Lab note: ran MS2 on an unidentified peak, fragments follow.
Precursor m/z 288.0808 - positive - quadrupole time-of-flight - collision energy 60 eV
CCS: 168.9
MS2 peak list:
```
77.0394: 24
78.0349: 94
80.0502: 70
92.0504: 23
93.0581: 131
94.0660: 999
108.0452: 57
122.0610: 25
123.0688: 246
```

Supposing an [M+H]+ ion, M works out to 288.0808 - 1.0073 = 287.0735 Da.
formula_candidates=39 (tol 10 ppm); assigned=C14H13N3O2S; error=+2.4 ppm; rdbe=10
Observed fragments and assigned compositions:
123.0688 C7H9NO+, loss of C7H5N2OS
94.0660 C6H8N+, loss of C8H6N2O2S
93.0581 C6H7N+, loss of C8H7N2O2S
80.0502 C5H6N+, loss of C9H8N2O2S
78.0349 C5H4N+, loss of C9H10N2O2S
Bond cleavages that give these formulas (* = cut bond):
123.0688 *Cc1ccn(C)c(=O)c1
Best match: Cc1csc2c(=O)n(Cc3ccn(C)c(=O)c3)cnc12 [C14H13N3O2S]
